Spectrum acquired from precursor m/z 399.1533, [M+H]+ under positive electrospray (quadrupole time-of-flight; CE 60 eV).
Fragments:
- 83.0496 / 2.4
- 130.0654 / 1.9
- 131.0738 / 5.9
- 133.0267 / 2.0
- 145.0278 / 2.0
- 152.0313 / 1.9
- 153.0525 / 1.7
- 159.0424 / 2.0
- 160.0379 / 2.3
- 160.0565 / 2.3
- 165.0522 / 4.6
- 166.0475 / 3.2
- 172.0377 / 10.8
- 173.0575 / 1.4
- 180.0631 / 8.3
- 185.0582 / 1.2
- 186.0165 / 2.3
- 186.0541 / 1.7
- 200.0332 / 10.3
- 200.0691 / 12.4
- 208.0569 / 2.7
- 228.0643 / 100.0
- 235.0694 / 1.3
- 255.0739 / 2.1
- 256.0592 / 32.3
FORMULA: C19H21F3N2O4
SMILES: O=C1CCCN1c1cc(C(=O)N2CCOCC23CCOC3)cc(C(F)(F)F)c1
